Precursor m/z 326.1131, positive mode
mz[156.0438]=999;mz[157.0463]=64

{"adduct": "[M+H]+", "neutral_mass": "325.1050", "formula": "C12H15F4N3O3", "precursor_ion": "C12H16F4N3O3+", "smiles": "COC1(c2nnc(CN3CC(F)(F)C(F)(F)C3)o2)CCOC1", "name": "2-(3-methoxyoxolan-3-yl)-5-[(3,3,4,4-tetrafluoropyrrolidin-1-yl)methyl]-1,3,4-oxadiazole", "instrument": "Bruker timsTOF Pro 2", "collision_energy": "40 eV", "ccs": "163.6"}
